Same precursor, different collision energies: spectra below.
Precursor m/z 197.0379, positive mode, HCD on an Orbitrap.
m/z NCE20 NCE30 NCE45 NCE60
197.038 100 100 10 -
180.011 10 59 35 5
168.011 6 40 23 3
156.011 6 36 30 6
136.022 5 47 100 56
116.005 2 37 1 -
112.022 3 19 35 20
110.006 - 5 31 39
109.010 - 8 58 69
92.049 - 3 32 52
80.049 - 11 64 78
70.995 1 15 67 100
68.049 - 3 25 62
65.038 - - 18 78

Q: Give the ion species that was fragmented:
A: [M+H]+
Q: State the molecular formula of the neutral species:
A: C8H8N2O2S
Q: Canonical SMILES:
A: Cc1nn(C)c2sc(C(=O)O)cc12
